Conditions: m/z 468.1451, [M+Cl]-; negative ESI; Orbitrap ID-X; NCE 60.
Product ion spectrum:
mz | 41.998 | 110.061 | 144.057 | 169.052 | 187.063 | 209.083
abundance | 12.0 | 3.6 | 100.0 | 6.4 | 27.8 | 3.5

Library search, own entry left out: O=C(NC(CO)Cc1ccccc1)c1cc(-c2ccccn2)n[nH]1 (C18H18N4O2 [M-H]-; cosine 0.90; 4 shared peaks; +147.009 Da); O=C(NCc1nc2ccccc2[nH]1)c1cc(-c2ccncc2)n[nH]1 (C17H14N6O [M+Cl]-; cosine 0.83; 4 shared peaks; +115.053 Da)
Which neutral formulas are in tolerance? C16H29F2NO10 (-0.6 ppm), C15H25ClFN9O3 (+0.9 ppm), C14H32ClN5O6S (-1.1 ppm), C23H23N5O4 (+1.6 ppm), C20H27ClF3N3O2 (+3.0 ppm); 75 CHNOPSFCl formulas within 5 ppm
Q: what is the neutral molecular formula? C23H23N5O4
Interpreted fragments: 187.063 C9H7N4O-; 144.057 C8H6N3-; 41.998 CNO-
Substructure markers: 41.998 = cyanate
Predicted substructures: amide; benzene ring; pyridine; piperidine; pyrazole
Compound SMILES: O=C(NCc1ccc2c(c1)OCO2)C1CCCN(C(=O)c2cc(-c3ccncc3)n[nH]2)C1
Title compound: N-[(2H-1,3-BENZODIOXOL-5-YL)METHYL]-1-[5-(PYRIDIN-4-YL)-1H-PYRAZOLE-3-CARBONYL]PIPERIDINE-3-CARBOXAMIDE
